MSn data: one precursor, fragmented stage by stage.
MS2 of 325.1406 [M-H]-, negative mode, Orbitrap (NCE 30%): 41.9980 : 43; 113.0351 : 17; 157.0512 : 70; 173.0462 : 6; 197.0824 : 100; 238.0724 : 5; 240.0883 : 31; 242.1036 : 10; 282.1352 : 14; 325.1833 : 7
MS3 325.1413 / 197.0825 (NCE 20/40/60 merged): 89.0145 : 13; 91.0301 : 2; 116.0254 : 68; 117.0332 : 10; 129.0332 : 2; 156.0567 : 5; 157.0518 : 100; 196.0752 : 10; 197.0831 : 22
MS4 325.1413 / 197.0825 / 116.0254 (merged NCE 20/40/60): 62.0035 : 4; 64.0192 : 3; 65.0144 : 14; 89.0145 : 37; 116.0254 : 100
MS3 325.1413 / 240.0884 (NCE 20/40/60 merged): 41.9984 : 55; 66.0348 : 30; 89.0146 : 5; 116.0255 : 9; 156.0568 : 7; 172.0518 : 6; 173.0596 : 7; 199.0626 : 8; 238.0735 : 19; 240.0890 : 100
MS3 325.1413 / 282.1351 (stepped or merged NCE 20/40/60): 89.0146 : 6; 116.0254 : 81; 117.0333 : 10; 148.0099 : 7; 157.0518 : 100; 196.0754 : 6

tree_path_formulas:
C16H17N6O2-, minus C5H8N2O2 gives C11H9N4-, minus C5H7N gives C6H2N3-
C16H17N6O2-, minus C4H7NO gives C12H10N5O-
C16H17N6O2-, minus CHNO gives C15H16N5O-
1. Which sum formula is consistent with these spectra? C16H18N6O2
2. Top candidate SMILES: c1(-c2nc(C3CC3)no2)ccn2c(CC(=O)NC(C)C)nnc2c1
3. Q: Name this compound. 2-[7-(3-CYCLOPROPYL-1,2,4-OXADIAZOL-5-YL)-[1,2,4]TRIAZOLO[4,3-A]PYRIDIN-3-YL]-N-(PROPAN-2-YL)ACETAMIDE
